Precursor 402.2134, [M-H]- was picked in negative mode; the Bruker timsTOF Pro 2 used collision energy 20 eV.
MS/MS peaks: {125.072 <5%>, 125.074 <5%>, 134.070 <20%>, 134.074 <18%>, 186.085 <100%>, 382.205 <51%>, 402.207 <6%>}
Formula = C18H28F3N5O2
Smiles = Cc1nn(C)c(C)c1C(NC(=O)NC1CCN(C(=O)C(C)C)CC1)C(F)(F)F
